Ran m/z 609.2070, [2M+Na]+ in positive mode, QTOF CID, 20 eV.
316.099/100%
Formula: C15H19NO3S
Fragments: 316.099 C15H19NNaO3S+
